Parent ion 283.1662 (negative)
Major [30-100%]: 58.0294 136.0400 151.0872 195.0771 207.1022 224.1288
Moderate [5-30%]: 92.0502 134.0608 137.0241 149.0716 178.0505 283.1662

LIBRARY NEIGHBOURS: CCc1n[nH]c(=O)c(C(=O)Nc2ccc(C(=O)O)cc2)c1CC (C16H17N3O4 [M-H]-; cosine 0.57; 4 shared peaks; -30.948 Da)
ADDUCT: [M-H]-
FORMULA: C14H24N2O4
PRECURSOR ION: C14H23N2O4-
SMILES: CCC(CC)OC1C=C(C(=O)O)CC(N)C1NC(C)=O
NAME: Oseltamivir acid
INSTRUMENT: Orbitrap ID-X
COLLISION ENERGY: NCE 20
